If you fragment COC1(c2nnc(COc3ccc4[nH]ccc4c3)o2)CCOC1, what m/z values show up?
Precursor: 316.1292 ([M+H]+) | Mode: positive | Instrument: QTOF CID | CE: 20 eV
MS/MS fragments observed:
strong (>30%): 133.053 [C8H7NO+] 146.060 [C9H8NO+] 151.051 [C7H7N2O2+] 171.056 214.062 [C11H8N3O2+] 284.104 [C15H14N3O3+]
medium (5-30%): 172.064 185.074 186.084 211.088 214.097 [C12H12N3O+] 256.108 [C14H14N3O2+] 266.093 [C15H12N3O2+] 316.130 [C16H18N3O4+]
